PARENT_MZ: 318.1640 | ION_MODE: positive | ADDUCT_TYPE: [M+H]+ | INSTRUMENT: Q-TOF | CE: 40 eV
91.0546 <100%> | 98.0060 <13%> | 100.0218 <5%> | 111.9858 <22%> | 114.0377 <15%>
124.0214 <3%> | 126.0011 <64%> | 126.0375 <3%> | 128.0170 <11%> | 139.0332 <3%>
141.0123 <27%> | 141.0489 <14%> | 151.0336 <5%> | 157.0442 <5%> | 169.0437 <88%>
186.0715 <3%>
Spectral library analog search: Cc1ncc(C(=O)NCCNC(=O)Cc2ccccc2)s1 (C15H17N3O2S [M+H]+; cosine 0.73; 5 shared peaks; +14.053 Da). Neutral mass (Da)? 317.1562. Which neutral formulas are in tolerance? C17H23N3OS (+1.7 ppm), C8H24ClN7O4 (-3.5 ppm), C15H25FNO3P (+3.5 ppm), C18H24NO2P (+7.1 ppm), C11H23ClF3N5 (-8.5 ppm); 30 CHNOPSFCl formulas within 10 ppm. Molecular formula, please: C17H23N3OS. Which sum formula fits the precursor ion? C17H24N3OS+. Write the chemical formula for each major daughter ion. 169.0437 C7H9N2OS+; 141.0123 C5H5N2OS+; 126.0011 C5H4NOS+; 111.9858 C4H2NOS+; 91.0546 C7H7+. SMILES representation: c1ccccc1CC(CC)N(CC)C(=O)c1csc(CN)n1.
